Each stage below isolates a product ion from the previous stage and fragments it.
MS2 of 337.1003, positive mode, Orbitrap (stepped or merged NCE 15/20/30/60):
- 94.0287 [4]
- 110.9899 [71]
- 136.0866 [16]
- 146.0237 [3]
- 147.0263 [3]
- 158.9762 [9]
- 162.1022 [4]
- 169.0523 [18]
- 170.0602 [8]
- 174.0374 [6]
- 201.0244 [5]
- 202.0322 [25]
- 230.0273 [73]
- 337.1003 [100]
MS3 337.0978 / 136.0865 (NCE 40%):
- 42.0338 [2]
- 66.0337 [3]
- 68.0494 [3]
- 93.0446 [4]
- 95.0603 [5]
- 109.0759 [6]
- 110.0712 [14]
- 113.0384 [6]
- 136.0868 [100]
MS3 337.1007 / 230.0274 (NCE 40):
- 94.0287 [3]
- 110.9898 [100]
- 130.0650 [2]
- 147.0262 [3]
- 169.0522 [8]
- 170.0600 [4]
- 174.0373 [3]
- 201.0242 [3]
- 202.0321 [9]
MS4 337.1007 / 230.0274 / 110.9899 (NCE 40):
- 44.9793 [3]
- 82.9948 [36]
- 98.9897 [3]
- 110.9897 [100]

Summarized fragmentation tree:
C19H17N2O2S+, minus C7H9N gives C12H8NO2S+, minus C7H5NO gives C5H3OS+
- Identify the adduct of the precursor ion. [M+H]+
- Formula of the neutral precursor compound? C19H16N2O2S
- Canonical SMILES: Cc1cccc(NC(=O)c2cccc(NC(=O)c3cccs3)c2)c1
